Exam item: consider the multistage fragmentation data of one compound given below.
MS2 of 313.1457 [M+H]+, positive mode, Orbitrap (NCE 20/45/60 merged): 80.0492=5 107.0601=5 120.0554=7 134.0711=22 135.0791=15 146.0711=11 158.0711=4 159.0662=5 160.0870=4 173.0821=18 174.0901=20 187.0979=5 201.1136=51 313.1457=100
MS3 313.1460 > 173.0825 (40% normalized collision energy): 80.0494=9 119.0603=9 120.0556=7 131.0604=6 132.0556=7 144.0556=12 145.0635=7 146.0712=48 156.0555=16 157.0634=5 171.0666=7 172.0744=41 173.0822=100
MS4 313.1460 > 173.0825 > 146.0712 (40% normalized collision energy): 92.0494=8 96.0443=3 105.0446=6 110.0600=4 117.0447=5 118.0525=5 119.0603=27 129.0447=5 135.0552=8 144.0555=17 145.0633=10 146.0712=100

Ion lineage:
C17H18FN4O+ -(C8H9FO)-> C9H9N4+ -(CHN)-> C8H8N3+
1. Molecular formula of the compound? C17H17FN4O
2. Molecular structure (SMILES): Fc1ccc(OCCNc2nccn3nc(C4CC4)cc23)cc1
